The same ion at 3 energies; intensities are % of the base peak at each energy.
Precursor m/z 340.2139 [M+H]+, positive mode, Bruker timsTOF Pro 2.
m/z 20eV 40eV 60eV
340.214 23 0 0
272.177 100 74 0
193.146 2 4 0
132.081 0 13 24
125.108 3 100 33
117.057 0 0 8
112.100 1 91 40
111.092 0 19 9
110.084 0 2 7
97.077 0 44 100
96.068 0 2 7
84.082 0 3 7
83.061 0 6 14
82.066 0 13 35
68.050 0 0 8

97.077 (C5H9N2+) becomes the base peak at high energy, while 272.177 (C16H22N3O+) holds that role at low energy.
Give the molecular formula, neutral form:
C19H25N5O
Annotation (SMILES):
C(Cn1ccnc1)N1CCN(CC(=O)N2CCc3ccccc32)CC1
Name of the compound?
1-(2,3-dihydro-1H-indol-1-yl)-2-{4-[2-(1H-imidazol-1-yl)ethyl]piperazin-1-yl}ethan-1-one
